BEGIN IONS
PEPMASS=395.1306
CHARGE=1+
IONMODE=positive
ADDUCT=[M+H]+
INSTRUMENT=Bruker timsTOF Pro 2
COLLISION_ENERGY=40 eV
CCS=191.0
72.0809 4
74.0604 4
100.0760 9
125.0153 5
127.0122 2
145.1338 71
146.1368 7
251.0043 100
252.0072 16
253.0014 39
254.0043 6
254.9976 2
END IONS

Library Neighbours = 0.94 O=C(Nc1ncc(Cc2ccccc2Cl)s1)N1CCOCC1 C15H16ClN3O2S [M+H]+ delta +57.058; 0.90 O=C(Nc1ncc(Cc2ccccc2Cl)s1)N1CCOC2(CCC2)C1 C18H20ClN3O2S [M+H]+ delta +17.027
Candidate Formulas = C13H26ClF2N2O5P (-0.7 ppm), C18H23ClN4O2S (+0.8 ppm), C17H25Cl2FN2O3 (+1.8 ppm); 167 CHNOPSFCl formulas within 10 ppm
Formula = C18H23ClN4O2S
Diagnostic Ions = 125.0153 = chlorobenzyl; 100.0760 = methylene-morpholinium
Rdbe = 9
Smiles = CN(C)CC1CN(C(=O)Nc2ncc(Cc3ccccc3Cl)s2)CCO1
